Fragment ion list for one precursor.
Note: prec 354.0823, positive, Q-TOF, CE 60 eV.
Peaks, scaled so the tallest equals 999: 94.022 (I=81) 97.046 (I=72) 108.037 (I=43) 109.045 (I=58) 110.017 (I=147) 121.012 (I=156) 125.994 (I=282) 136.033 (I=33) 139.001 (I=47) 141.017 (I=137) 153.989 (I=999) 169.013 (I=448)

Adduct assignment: [M+H]+
Neutral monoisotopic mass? 353.0747
m/z 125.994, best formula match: C6H3FS+
The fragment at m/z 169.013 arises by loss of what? C9H7N5
Q: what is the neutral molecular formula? C17H12FN5OS
Degree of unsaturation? 14
Groups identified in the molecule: amide, nitrile, thioether, benzene ring, pyridine, pyrazole, aryl fluoride
Please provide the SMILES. CSc1cccc(F)c1C(=O)Nc1cnn(-c2ncccc2C#N)c1
